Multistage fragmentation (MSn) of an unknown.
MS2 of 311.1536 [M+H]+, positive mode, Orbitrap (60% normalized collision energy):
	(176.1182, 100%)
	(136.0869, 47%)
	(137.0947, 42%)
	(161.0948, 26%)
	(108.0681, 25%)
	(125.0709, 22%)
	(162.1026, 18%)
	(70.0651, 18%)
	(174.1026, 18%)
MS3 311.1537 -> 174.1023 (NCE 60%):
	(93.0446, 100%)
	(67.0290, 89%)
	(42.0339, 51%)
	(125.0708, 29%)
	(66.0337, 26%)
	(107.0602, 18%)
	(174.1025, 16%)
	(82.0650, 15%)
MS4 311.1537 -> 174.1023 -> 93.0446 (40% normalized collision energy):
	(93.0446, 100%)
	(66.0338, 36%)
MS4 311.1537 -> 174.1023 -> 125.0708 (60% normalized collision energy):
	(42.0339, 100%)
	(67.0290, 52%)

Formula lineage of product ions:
C14H23N4O2S+ -(C4H11NO2S)-> C10H12N3+ -(C5H7N)-> C5H5N2+
FORMULA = C14H22N4O2S
SMILES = N(C)(C1CCN(c2nc(C)cc(C)n2)C1)S(=O)(=O)C1CC1
